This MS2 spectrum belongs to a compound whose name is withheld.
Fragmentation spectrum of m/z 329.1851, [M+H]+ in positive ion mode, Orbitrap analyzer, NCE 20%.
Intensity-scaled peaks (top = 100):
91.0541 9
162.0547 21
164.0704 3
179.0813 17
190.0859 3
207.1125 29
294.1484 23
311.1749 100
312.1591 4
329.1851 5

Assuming [M+H]+, subtracting the adduct gives 329.1851 - 1.0073 = 328.1778 Da for the neutral.
Candidates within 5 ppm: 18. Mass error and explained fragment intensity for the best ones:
C9H22F2N8O3 -1.4 ppm, 65%
C19H24N2O3 -2.6 ppm, 89%
C10H26FN6O3P -3.0 ppm, 76%
C12H24N8OS -4.7 ppm, 65%
C19H24N2O3 accounts for the largest share of fragment intensity and is selected (-2.6 ppm, RDBE 9).
Fragment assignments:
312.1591 C19H22NO3+, loss of ammonia (H3N)
311.1749 C19H23N2O2+, loss of water (H2O)
294.1484 C19H20NO2+, loss of H5NO
207.1125 C11H15N2O2+, loss of C8H10O
190.0859 C11H12NO2+, loss of C8H13NO
179.0813 C9H11N2O2+, loss of C10H14O
164.0704 C9H10NO2+, loss of C10H15NO
162.0547 C9H8NO2+, loss of C10H17NO
91.0541 C7H7+, loss of C12H18N2O3; benzyl/tropylium
Which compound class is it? Benzoic acids and derivatives
The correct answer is labetalol, C19H24N2O3, SMILES CC(CCc1ccccc1)NCC(O)c1ccc(O)c(C(N)=O)c1.
